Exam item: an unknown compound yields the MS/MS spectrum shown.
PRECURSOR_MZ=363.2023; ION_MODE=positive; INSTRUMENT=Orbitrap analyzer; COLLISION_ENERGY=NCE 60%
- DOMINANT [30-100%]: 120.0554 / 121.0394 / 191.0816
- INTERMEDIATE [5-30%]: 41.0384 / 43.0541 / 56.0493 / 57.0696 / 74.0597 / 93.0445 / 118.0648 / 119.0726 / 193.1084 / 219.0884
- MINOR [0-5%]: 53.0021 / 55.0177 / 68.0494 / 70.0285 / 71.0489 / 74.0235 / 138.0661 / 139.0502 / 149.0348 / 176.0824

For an [M+H]+ ion, the uncharged species has mass 363.2023 - 1.0073 = 362.1950 Da.
Within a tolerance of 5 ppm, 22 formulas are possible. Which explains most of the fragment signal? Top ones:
C18H26N4O4 -1.1 ppm, 100%
C12H27N8O3P +1.8 ppm, 88%
C11H26N10O2S -2.9 ppm, 99%
Top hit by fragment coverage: C18H26N4O4 [-1.1 ppm, RDBE 8]
Explained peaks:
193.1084 C9H13N4O+, loss of C9H14O3
191.0816 C10H11N2O2+, loss of C8H16N2O2
121.0394 C6H5N2O+, loss of C12H22N2O3
120.0554 C6H6N3+, loss of C12H21NO4
74.0597 C3H8NO+, loss of C15H19N3O3
57.0696 C4H9+, loss of C14H18N4O4; butyl cation
43.0541 C3H7+, loss of C15H20N4O4
Answer: C18H26N4O4, CC(C)C(=O)Nc1ncccc1C(=O)NC1CN(C(=O)OC(C)(C)C)C1
